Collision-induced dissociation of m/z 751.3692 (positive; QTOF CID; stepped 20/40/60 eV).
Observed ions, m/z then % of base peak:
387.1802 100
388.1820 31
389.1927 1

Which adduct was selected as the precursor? [2M+Na]+
Molecular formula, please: C21H24N4O2
Which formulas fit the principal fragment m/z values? 387.1802 C21H24N4NaO2+
Unsaturation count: 12
